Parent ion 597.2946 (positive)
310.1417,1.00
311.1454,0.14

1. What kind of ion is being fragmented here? [2M+Na]+
2. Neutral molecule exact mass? 287.1521
3. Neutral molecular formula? C17H21NO3
4. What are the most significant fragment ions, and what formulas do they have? 310.1417 C17H21NNaO3+
5. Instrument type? Bruker timsTOF Pro 2
6. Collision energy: 20 eV
7. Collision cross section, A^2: 239.5
